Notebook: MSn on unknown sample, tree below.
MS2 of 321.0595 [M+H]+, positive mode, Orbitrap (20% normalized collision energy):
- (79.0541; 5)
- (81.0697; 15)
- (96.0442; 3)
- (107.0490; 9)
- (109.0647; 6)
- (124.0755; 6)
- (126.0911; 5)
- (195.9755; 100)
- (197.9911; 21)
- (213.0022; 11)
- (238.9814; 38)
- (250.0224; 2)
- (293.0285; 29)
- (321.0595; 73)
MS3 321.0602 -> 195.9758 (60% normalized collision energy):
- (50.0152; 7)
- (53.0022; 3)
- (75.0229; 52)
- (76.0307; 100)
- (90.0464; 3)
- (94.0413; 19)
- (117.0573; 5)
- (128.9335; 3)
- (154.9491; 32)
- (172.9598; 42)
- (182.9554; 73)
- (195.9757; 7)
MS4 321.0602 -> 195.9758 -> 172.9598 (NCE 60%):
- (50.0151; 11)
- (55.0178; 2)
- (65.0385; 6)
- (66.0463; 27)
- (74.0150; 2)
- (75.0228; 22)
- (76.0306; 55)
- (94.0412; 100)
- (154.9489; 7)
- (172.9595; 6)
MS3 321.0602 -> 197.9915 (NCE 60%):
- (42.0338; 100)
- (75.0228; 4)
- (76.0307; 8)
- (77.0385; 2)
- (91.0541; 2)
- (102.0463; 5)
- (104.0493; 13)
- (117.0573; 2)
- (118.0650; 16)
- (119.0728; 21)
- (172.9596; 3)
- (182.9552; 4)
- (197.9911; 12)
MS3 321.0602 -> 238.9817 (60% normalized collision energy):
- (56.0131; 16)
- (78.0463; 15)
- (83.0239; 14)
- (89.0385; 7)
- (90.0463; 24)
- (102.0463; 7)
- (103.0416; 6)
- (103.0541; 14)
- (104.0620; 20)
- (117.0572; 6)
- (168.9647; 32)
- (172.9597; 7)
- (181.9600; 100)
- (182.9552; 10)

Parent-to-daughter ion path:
C15H18BrN2O+ -(C7H11NO)-> C8H7BrN+
C15H18BrN2O+ -(C7H9NO)-> C8H9BrN+
C15H18BrN2O+ -(C6H10)-> C9H8BrN2O+
1. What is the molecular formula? C15H17BrN2O
2. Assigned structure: CC(=NNC(=O)C1CC12CCC2)c1ccc(Br)cc1
